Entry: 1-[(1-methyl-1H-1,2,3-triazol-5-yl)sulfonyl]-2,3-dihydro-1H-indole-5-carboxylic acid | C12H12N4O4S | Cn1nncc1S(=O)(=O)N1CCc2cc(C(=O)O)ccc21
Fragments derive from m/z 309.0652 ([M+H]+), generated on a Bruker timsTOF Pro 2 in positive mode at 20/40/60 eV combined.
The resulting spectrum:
mz 309.0657 i 999 id C12H13N4O4S+
mz 148.0180 i 548
mz 118.0656 i 481 id C8H8N+
mz 84.0559 i 354 id C3H6N3+
mz 91.0546 i 259 id C7H7+
mz 162.0557 i 168 id C9H8NO2+
mz 144.0449 i 165 id C9H6NO+
mz 116.0499 i 144 id C8H6N+
mz 146.0605 i 111 id C9H8NO+
mz 117.0576 i 101 id C8H7N+
mz 164.0710 i 84 id C9H10NO2+
mz 107.0497 i 72 id C7H7O+
